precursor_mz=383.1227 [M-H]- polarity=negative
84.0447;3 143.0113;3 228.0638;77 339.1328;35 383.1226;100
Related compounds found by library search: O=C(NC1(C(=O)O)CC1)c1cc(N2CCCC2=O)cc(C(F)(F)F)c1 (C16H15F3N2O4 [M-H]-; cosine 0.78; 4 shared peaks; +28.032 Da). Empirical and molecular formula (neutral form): C18H19F3N2O4. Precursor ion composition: C18H18F3N2O4-. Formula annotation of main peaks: 339.1328 C17H18F3N2O2-, 228.0638 C11H9F3NO-, 84.0447 C4H6NO-. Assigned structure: FC(F)(F)c1cc(C(=O)N2CCCC(C(=O)O)C2)cc(N2CCCC2=O)c1. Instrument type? Bruker timsTOF Pro 2. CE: stepped 20/40/60 eV. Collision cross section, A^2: 195.3.
